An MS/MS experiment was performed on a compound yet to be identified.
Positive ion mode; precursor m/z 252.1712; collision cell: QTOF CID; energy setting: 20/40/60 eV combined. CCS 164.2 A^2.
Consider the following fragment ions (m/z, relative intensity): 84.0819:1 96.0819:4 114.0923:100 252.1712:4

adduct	[M+H]+
formula	C13H21N3O2
smiles	OCC1CCN(Cc2nc(C3CCCC3)no2)C1
name	{1-[(3-cyclopentyl-1,2,4-oxadiazol-5-yl)methyl]pyrrolidin-3-yl}methanol
